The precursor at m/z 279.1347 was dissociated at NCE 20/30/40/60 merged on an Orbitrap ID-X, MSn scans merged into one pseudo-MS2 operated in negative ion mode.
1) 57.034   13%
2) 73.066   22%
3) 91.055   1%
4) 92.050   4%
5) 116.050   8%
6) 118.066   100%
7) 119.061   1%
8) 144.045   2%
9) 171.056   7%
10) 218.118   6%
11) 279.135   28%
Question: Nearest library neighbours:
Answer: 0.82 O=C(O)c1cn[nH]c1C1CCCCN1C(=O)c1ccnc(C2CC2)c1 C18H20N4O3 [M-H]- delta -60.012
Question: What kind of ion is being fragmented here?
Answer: [M-H]-
Question: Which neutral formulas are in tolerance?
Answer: C12H22F2N2OS (-0.4 ppm), C14H20N2O4 (-1.2 ppm), C9H21ClN6O2 (+1.9 ppm), C8H21N6O3P (+2.5 ppm), C15H21FN2S (+3.7 ppm); 6 CHNOPSFCl formulas within 5 ppm
Question: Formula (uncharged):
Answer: C14H20N2O4
Question: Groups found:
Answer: carboxylic acid; primary amine; carbamate; benzene ring
Question: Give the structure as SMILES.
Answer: CC(C)(C)OC(=O)Nc1ccc(C(N)CC(=O)O)cc1
